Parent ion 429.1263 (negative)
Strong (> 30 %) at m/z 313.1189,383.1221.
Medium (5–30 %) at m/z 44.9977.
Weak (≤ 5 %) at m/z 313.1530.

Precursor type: [M+HCOO]-. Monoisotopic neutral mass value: 384.1297. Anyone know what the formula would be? C18H19F3N2O4. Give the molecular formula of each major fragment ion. 383.1221 C18H18F3N2O4-, 313.1189 C17H17N2O4-. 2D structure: C1COCCC1c1nc(C(=O)NCC(O)(c2ccccc2)C(F)(F)F)co1. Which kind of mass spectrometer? Orbitrap ID-X. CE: 15% (normalized).
